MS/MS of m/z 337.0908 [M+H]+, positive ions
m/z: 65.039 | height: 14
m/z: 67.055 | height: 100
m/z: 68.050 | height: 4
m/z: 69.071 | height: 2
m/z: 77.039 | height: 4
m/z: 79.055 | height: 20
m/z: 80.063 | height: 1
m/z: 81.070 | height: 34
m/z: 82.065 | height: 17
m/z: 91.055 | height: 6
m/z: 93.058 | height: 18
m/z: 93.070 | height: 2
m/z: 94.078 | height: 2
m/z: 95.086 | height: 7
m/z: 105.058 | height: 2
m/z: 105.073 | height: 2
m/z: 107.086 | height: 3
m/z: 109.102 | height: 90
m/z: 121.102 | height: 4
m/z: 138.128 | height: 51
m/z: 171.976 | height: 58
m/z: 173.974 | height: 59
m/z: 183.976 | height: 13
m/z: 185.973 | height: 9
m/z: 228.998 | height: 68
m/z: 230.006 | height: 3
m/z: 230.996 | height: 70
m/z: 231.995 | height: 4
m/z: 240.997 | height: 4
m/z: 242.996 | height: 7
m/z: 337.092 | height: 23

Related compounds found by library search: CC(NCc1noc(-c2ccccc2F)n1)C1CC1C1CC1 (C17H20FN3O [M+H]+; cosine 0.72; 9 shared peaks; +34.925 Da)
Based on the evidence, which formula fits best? C16H21BrN2O
Molecular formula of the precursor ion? C16H22BrN2O+
Translate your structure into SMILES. CC(NCC(=O)Nc1cccc(Br)c1)C1CC1C1CC1
MS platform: Bruker timsTOF Pro 2
Which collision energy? stepped 20/40/60 eV
Collision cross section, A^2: 177.3
